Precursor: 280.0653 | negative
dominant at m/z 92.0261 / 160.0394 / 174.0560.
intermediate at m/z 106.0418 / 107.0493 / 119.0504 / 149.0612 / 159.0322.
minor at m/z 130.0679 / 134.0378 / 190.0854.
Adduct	[M-H]-
Candidate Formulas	C13H15NO4S (+1.4 ppm), C8H10F3N5O3 (-3.5 ppm), C15H17Cl2N (-4.4 ppm), C13H16ClN3S (-9.9 ppm); 31 CHNOPSFCl formulas within 10 ppm
Formula	C13H15NO4S
Smiles	COc1cccc(C(=O)NC2(C(=O)O)CCSC2)c1
Instrument	Bruker timsTOF Pro 2
Collision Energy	60 eV
Ccs	167.5
